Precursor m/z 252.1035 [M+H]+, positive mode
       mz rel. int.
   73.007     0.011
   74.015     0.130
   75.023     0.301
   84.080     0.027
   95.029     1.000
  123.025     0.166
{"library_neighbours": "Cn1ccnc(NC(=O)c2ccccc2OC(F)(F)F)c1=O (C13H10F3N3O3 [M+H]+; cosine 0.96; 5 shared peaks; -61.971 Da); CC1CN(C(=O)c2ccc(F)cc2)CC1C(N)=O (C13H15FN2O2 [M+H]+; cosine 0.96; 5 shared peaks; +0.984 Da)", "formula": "C13H14FNO3", "fragments": "123.025 C7H4FO+, 95.029 C6H4F+, 75.023 C6H3+, 74.015 C6H2+", "groups": "carboxylic acid, amide, benzene ring, piperidine, aryl fluoride", "name": "1-(4-fluorobenzoyl)piperidine-2-carboxylic acid", "smiles": "O=C(O)C1CCCCN1C(=O)c1ccc(F)cc1", "instrument": "Bruker timsTOF Pro 2", "collision_energy": "60 eV", "ccs": "151.3"}
